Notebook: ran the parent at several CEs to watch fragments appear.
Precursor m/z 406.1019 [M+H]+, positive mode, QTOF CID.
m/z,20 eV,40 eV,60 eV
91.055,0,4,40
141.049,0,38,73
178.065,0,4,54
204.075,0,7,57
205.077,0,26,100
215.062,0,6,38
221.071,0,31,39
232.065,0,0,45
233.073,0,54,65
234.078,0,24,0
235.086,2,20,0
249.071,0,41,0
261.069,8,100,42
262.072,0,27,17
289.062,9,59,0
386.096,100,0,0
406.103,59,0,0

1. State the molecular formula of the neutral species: C19H14F3N3O4
2. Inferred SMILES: CN(Cc1cccc(C(F)(F)F)c1)C(=O)c1cc(=O)[nH]c2ccc([N+](=O)[O-])cc12
